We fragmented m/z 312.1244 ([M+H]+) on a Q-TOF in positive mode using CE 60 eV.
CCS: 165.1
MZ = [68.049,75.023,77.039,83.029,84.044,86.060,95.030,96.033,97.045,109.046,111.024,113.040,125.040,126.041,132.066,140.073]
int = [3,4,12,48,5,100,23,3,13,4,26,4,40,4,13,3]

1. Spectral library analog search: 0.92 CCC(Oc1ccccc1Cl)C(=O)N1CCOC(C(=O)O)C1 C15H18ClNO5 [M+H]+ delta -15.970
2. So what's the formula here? C15H18FNO5
3. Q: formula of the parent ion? C15H19FNO5+
4. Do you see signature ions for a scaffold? 109.046 = fluorobenzyl, 77.039 = phenyl
5. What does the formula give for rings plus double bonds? 7
6. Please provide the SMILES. CCC(Oc1ccccc1F)C(=O)N1CCOC(C(=O)O)C1
